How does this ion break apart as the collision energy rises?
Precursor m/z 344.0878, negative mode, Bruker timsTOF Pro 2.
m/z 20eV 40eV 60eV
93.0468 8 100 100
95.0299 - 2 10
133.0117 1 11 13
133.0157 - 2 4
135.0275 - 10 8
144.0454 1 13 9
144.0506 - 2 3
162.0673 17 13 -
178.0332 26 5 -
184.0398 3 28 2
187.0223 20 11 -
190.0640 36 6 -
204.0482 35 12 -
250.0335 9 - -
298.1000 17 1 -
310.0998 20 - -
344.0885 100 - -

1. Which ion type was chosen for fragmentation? [M-H]-
2. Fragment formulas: 310.0998 C17H13FN3O2-; 298.1000 C16H13FN3O2-; 204.0482 C11H10NOS-; 187.0223 C11H7OS-; 184.0398 C11H6NO2-; 178.0332 C9H8NOS-; 162.0673 C8H8N3O-; 144.0454 C9H6NO-
3. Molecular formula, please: C17H16FN3O2S
4. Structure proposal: O=C(Nc1ccccn1)C1CSC(Cc2ccccc2F)C(=O)N1
5. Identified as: 6-[(2-fluorophenyl)methyl]-5-oxo-N-(pyridin-2-yl)thiomorpholine-3-carboxamide
